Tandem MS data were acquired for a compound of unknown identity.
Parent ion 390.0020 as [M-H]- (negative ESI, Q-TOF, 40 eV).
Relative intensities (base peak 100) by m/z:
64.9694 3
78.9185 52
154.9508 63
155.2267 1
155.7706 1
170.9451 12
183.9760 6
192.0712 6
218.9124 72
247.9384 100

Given [M-H]-, one obtains M = 390.0020 + 1.0073 = 391.0093 Da.
Allowing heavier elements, C14H18BrNO5S fits at +0.9 ppm (RDBE 6).
Annotated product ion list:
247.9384 C7H7BrNO2S-, loss of C7H10O3
218.9124 C6H4BrO2S-, loss of C8H13NO3
192.0712 C7H14NO3S-, loss of C7H3BrO2
170.9451 C6H4BrO-, loss of C8H13NO4S
154.9508 C6H4Br-, loss of C8H13NO5S
78.9185 Br-, loss of C14H17NO5S; bromide
64.9694 HO2S-, loss of C14H16BrNO3
Bond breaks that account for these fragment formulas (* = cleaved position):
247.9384 *c1ccc(S(=O)(=O)N(*)C)c(Br)c1
218.9124 *c1ccc(S(*)(=O)=O)c(Br)c1
192.0712 *S(=O)(=O)N(C)CC1CCCOC1
154.9508 *c1ccc(*)c(Br)c1
Our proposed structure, CN(CC1CCCOC1)S(=O)(=O)c1ccc(C(=O)O)cc1Br, matches the formula C14H18BrNO5S.
Alternative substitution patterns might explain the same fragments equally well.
